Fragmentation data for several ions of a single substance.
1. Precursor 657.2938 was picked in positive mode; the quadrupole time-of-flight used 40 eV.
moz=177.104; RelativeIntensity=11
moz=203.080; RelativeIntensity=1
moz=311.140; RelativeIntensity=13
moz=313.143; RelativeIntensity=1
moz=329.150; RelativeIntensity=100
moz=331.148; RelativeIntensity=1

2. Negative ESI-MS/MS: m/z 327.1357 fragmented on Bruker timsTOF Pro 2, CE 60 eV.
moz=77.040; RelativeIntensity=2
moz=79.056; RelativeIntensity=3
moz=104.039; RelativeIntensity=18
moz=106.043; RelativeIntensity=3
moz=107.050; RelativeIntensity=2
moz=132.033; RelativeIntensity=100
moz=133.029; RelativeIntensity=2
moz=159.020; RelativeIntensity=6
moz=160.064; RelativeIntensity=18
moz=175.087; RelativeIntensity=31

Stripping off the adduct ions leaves 328.1433 from 657.2938 as [2M+H]+, 328.1430 from 327.1357 as [M-H]-.
- What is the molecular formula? C18H20N2O4
- Can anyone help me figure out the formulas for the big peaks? from the [M-H]- precursor, 175.087 C10H11N2O-; 160.064 C9H8N2O-; 159.020 C8H3N2O2-; 132.033 C7H4N2O-; 104.039 C6H4N2-
- Suggested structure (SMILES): CC(C)c1nc2cc(NC(=O)C3CC=CCC3C(=O)O)ccc2o1
